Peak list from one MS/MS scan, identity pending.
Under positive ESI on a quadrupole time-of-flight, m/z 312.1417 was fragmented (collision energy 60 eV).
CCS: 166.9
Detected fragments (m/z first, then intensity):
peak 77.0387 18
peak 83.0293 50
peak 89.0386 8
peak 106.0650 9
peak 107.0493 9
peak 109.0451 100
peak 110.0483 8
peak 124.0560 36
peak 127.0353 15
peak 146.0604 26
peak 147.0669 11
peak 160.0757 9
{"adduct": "[M+H]+", "formula": "C16H19F2NO3", "smiles": "CCC1(CC)CC(=O)N(c2cccc(OC(F)F)c2C)C1=O", "name": "1-[3-(difluoromethoxy)-2-methylphenyl]-3,3-diethylpyrrolidine-2,5-dione"}
